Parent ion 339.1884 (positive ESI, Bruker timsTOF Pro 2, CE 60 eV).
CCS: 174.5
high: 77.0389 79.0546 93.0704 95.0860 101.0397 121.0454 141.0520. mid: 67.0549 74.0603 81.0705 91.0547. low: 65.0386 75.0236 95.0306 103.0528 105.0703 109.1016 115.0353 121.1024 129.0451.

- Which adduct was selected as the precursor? [M+H]+
- Which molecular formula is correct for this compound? C18H24F2N2O2
- Output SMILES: O=C(NCCc1ccc(F)cc1F)NC1CCOC2(CCCC2)C1
